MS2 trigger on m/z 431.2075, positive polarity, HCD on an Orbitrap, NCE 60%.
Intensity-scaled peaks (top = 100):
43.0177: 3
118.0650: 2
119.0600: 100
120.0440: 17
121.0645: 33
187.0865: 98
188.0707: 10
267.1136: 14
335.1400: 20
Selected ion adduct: [M+H]+
Formulas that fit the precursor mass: C25H26N4O3 (-0.6 ppm), C10H27F5N10OS (-1.8 ppm), C20H29F3N4OS (-2.8 ppm), C15H27ClF4N8 (+4.4 ppm); 69 CHNOPSFCl formulas within 5 ppm
Elemental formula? C25H26N4O3
Formula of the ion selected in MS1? C25H27N4O3+
What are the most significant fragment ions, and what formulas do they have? 335.1400 C20H19N2O3+; 187.0865 C11H11N2O+; 121.0645 C8H9O+
Characteristic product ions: 121.0645 = methoxybenzyl
Compound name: N-(4-{4-[(3,5-dimethyl-1H-pyrazol-1-yl)methyl]-5-methyl-1,3-oxazol-2-yl}phenyl)-2-(4-methoxyphenyl)acetamide
Q: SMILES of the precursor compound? COc1ccc(CC(=O)Nc2ccc(-c3nc(Cn4nc(C)cc4C)c(C)o3)cc2)cc1
